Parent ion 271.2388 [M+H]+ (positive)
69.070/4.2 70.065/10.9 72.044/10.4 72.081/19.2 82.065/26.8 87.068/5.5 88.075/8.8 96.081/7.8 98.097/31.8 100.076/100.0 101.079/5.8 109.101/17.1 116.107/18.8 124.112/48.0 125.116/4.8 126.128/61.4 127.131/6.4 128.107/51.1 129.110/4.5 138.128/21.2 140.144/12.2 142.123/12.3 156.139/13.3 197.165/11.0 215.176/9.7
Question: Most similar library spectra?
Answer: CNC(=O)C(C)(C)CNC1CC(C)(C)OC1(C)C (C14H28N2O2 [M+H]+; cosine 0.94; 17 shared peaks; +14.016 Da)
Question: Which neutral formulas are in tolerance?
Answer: C15H30N2O2 (+2.9 ppm)
Question: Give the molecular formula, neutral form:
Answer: C15H30N2O2
Question: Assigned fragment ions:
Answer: 138.128 C9H16N+; 128.107 C7H14NO+; 126.128 C8H16N+; 124.112 C8H14N+; 100.076 C5H10NO+; 98.097 C6H12N+; 82.065 C5H8N+; 72.081 C4H10N+
Question: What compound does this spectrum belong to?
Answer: N-ethyl-2,2-dimethyl-3-[(2,2,5,5-tetramethyloxolan-3-yl)amino]propanamide
Question: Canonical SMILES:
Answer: CCNC(=O)C(C)(C)CNC1CC(C)(C)OC1(C)C
Question: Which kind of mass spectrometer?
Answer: Bruker timsTOF Pro 2
Question: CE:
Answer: 40 eV
Question: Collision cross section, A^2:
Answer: 169.7
